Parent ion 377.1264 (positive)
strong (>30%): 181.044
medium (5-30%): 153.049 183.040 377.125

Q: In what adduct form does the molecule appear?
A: [M+H]+
Q: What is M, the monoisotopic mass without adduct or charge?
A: 376.1181
Q: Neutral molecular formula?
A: C15H19F3N4O2S
Q: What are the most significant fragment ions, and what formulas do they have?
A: 153.049 C7H9N2S+
Q: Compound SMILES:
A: Cc1cc(C)nc(SCC(=O)N2CCCC2C(=O)NCC(F)(F)F)n1
Q: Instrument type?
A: Bruker timsTOF Pro 2
Q: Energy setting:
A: 20 eV
Q: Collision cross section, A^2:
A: 177.5
